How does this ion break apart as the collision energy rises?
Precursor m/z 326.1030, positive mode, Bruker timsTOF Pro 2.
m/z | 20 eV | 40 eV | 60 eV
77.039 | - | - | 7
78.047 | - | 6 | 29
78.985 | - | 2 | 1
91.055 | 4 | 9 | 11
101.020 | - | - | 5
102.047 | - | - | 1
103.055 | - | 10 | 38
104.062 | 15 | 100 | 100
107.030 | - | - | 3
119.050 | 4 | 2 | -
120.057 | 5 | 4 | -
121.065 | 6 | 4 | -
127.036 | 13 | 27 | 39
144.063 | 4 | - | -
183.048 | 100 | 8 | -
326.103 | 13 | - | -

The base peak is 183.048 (C9H11O2S+) when the collision energy is low and 104.062 (C8H8+) when it is high.
ADDUCT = [M+H]+
FRAGMENTS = 183.048 C9H11O2S+, 127.036 C7H5F2+, 104.062 C8H8+, 103.055 C8H7+, 78.047 C6H6+
FORMULA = C16H17F2NO2S
SMILES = CS(=O)(=O)CC(NCc1ccc(F)c(F)c1)c1ccccc1
NAME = [(3,4-difluorophenyl)methyl](2-methanesulfonyl-1-phenylethyl)amine
